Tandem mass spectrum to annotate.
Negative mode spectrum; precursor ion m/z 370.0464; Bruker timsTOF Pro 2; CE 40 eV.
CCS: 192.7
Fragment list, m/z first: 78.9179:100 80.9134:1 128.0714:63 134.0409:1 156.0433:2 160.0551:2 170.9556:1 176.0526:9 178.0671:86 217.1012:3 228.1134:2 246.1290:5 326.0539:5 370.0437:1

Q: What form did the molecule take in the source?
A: [M-H]-
Q: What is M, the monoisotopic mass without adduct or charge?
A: 371.0532
Q: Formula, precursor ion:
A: C16H18BrFNO3-
Q: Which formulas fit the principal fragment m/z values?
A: 178.0671 C10H9FNO-, 128.0714 C6H10NO2-, 78.9179 Br-
Q: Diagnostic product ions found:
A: 78.9179 = bromide
Q: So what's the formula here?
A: C16H19BrFNO3
Q: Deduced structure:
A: CC(Cc1ccc(F)c(Br)c1)C(=O)N1CCCC(C(=O)O)C1
